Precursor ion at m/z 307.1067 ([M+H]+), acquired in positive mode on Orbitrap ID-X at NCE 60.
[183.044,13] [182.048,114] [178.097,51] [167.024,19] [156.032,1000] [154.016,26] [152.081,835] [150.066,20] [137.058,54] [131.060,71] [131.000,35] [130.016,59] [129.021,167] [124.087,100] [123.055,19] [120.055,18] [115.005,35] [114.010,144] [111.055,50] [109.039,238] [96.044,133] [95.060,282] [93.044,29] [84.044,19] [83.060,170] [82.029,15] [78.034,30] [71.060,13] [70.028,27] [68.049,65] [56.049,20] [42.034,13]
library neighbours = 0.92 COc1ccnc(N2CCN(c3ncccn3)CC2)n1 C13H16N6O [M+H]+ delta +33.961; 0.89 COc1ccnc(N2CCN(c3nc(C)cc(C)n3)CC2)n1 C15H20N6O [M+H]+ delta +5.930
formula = C13H15ClN6O
precursor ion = C13H16ClN6O+
rdbe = 9
smiles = COc1ccnc(N2CCN(c3ncc(Cl)cn3)CC2)n1
name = 2-[4-(5-chloropyrimidin-2-yl)piperazin-1-yl]-4-methoxypyrimidine
